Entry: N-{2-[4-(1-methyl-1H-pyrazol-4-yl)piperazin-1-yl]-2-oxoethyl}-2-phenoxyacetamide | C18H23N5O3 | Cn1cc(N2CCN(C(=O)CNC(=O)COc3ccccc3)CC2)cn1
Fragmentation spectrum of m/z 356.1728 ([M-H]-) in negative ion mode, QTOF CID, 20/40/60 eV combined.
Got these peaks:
93.0349, 100 C6H5O-
165.1145, 10 C8H13N4-
209.1047, 17
211.0882, 13 C13H11N2O-
229.1094, 53
298.1675, 58 C16H20N5O-
326.1634, 11 C17H20N5O2-
356.1728, 38 C18H22N5O3-
